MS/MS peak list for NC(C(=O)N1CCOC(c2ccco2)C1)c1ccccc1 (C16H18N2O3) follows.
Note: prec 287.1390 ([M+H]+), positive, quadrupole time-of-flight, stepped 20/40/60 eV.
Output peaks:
77.0392[19]; 79.0550[37]; 81.0340[7]; 86.0607[51];
91.0548[19]; 103.0549[9]; 105.0703[31]; 106.0656[100];
127.0546[13]; 128.0624[33]; 129.0699[14]; 132.0810[8];
136.0758[15]; 154.0868[20]; 157.0654[77]; 174.0919[7];
182.0820[8]; 183.0816[8]; 242.1185[75]; 270.1135[23]
